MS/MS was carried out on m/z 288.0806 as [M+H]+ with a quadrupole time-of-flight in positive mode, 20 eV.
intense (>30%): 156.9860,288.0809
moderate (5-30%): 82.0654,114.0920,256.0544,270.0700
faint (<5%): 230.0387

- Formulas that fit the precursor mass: C6H15ClFN7OS (+0.7 ppm), C12H7F2N7 (+0.8 ppm), C13H15ClFNO3 (+3.0 ppm), C9H8F3N7O (-3.2 ppm); 40 CHNOPSFCl formulas within 10 ppm
- Molecular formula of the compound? C13H15ClFNO3
- Structure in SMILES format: COC1CC(CO)N(C(=O)c2cccc(F)c2Cl)C1
